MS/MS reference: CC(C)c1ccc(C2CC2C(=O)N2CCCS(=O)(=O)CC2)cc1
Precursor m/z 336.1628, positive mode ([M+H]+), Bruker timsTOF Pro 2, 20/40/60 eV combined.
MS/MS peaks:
BEGIN PEAKS
(91.054 3%) = C7H7+
(115.055 8%) = C9H7+
(117.070 21%) = C9H9+
(127.055 40%) = C10H7+
(145.065 100%) = C10H9O+
(150.059 4%) = C5H12NO2S+
(187.112 6%) = C13H15O+
(336.163 5%) = C18H26NO3S+
END PEAKS
Ion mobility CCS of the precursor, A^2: 182.5
